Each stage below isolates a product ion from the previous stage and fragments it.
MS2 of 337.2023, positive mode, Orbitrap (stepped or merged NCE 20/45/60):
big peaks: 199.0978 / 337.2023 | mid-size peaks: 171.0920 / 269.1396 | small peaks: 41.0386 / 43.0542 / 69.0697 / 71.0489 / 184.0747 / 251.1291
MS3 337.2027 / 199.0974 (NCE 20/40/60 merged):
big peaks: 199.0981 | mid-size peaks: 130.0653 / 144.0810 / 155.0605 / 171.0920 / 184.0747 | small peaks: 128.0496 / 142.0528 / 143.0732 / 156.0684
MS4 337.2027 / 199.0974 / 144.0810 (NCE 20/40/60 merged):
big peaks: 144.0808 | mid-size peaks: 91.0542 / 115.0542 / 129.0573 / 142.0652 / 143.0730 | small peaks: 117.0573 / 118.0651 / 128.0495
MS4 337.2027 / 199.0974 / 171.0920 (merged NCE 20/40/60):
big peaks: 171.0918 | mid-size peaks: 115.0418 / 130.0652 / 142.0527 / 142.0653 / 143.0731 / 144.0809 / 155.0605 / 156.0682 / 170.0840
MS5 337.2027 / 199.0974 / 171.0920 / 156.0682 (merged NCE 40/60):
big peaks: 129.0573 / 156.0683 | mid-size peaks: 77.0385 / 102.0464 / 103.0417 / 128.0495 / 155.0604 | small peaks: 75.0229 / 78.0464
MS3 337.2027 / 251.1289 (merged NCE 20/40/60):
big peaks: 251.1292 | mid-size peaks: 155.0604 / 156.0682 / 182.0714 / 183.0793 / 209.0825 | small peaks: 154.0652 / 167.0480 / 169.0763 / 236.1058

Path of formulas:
C20H25N4O+, minus C9H14O gives C11H11N4+, minus CHN3 gives C10H10N+
C20H25N4O+, minus C9H14O gives C11H11N4+, minus N2 gives C11H11N2+, minus CH3 gives C10H8N2+
C20H25N4O+, minus C5H10O gives C15H15N4+
Q: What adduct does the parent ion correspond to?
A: [M+H]+
Q: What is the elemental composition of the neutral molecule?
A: C20H24N4O
Q: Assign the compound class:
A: Aminoquinolines and derivatives
Q: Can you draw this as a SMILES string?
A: CCCc1nc(-c2cc3ccc(C)cc3nc2NC2CCCC2)no1
